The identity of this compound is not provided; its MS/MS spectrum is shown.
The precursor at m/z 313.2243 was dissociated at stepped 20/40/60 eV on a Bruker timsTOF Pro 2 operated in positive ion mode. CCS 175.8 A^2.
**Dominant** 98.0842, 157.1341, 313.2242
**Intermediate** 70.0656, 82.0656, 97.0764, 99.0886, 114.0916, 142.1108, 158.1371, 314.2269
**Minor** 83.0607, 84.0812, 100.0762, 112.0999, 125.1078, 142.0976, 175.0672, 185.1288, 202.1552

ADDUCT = [M+H]+
FORMULA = C15H28N4O3
SMILES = COCCN1CCN(CC(=O)NC2CCCCNC2=O)CC1
